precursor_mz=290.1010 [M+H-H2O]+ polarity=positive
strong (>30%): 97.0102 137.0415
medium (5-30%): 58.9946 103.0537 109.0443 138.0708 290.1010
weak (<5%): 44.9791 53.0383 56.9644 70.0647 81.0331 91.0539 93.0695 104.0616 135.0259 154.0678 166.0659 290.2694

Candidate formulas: C16H18FNO2S (+0.2 ppm), C14H12F3N5 (-0.6 ppm), C9H18N5O5P (-0.9 ppm), C13H16F3NO4 (+3.7 ppm), C11H13N7O4 (+4.5 ppm); 19 CHNOPSFCl formulas within 5 ppm. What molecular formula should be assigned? C16H18FNO2S. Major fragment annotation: 138.0708 C8H9FN+; 137.0415 C8H9S+; 109.0443 C7H6F+; 103.0537 C8H7+; 97.0102 C5H5S+. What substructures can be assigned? amide; alcohol; benzene ring; thiophene; aryl fluoride. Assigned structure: CC(O)(CNC(=O)Cc1ccc(F)cc1)Cc1ccsc1. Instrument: Orbitrap ID-X. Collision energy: NCE 20/30/60 merged.
